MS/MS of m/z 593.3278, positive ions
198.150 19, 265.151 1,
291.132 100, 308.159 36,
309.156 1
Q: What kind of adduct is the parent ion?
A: [2M+Na]+
Q: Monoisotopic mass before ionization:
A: 285.1689
Q: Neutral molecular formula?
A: C13H23N3O4
Q: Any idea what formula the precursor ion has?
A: C26H46N6NaO8+
Q: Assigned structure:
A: CCOC(=O)C1CCC(C)N(CC(=O)NC(N)=O)C1C
Q: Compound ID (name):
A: rac-ethyl (2R,3R,6S)-1-[2-(carbamoylamino)-2-oxoethyl]-2,6-dimethylpiperidine-3-carboxylate
Q: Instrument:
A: Bruker timsTOF Pro 2
Q: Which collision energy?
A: 40 eV
Q: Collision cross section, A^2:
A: 255.0
